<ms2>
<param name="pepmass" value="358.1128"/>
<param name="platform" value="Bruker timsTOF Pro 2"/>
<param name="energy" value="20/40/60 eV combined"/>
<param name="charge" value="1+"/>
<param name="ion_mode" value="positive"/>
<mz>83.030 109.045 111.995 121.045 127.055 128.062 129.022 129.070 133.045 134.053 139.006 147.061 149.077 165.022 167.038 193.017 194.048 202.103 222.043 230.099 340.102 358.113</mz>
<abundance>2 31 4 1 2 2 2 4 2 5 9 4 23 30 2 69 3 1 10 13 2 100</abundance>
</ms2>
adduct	[M+H]+
neutral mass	357.1044
precursor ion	C19H18ClFN3O+
fragments	193.017 C9H6ClN2O+, 149.077 C10H10F+, 109.045 C7H6F+
diagnostic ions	109.045 = fluorobenzyl
formula	C19H17ClFN3O
smiles	O=c1cc(CN2CCCC2c2ccc(F)cc2)nc2ccc(Cl)cn12
name	7-chloro-2-{[2-(4-fluorophenyl)pyrrolidin-1-yl]methyl}-4H-pyrido[1,2-a]pyrimidin-4-one
